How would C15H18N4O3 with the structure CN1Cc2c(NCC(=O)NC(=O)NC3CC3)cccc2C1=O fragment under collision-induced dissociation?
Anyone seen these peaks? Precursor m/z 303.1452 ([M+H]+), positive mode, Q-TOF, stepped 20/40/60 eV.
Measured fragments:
91.0548 14% C7H7+
106.0656 6% C7H8N+
116.0501 15% C8H6N+
118.0656 47% C8H8N+
141.0664 11% C6H9N2O2+
144.0454 17% C9H6NO+
146.0608 5% C9H8NO+
161.0717 31% C9H9N2O+
162.0794 73% C9H10N2O+
175.0873 95% C10H11N2O+
220.1088 95% C11H14N3O2+
221.1076 12%
246.0882 100% C12H12N3O3+
303.1460 12% C15H19N4O3+
Ion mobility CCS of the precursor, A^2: 176.6
